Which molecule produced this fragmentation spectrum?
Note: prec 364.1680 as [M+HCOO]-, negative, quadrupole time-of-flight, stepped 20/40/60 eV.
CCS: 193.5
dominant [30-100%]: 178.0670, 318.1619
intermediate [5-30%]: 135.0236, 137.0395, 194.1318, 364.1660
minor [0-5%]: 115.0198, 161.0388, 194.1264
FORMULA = C17H22FN3O2
SMILES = CC(NC(=O)NC1CCN(C)CC1)c1cc2cc(F)ccc2o1
